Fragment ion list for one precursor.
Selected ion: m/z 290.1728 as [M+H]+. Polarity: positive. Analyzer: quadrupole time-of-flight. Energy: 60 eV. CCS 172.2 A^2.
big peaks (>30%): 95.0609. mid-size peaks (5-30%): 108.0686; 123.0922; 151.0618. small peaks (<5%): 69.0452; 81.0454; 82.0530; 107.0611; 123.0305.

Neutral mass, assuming [M+H]+: 290.1728 - 1.0073 = 289.1655 Da.
Mass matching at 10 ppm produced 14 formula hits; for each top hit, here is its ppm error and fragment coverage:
C13H19N7O +1.4 ppm, 100%
C10H20FN7O2 -2.5 ppm, 92%
C13H27N3S2 +3.1 ppm, 97%
C12H23N3O5 +6.1 ppm, 97%
Final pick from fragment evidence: C13H19N7O, at +1.4 ppm, RDBE 8.
Subformula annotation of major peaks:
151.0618 C6H7N4O+, loss of C7H13N3
123.0922 C7H11N2+, loss of C6H9N5O
108.0686 C6H8N2+, loss of C7H12N5O
107.0611 C6H7N2+, loss of C7H13N5O
95.0609 C5H7N2+, loss of C8H13N5O
Product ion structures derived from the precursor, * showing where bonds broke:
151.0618 *C(=O)c1nc2n(n1)CCCN2
123.0922 *C(C)c1nccn1CC
95.0609 *c1nccn1CC
Hence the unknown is CCn1ccnc1C(C)NC(=O)c1nc2n(n1)CCCN2, corresponding to C13H19N7O.
